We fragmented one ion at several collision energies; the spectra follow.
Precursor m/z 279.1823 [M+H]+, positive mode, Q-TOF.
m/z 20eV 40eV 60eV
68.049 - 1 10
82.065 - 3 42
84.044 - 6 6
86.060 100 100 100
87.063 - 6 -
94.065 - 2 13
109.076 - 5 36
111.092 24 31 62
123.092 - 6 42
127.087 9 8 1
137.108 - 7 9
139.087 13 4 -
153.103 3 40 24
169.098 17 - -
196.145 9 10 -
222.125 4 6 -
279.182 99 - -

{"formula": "C14H22N4O2", "smiles": "Cc1nn(C)c(C)c1C1COCCN1C(=O)NC1CC1"}
